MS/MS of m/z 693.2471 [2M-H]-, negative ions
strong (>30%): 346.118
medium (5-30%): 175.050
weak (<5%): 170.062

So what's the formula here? C20H17N3O3. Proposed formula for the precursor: C40H33N6O6-. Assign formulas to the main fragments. 346.118 C20H16N3O3-; 175.050 C9H7N2O2-. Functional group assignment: amide, benzene ring, pyridine. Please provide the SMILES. CNC(=O)c1cccc(NC(=O)c2cccc(Oc3ccncc3)c2)c1. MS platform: Bruker timsTOF Pro 2. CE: 20/40/60 eV combined. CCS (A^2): 262.1.
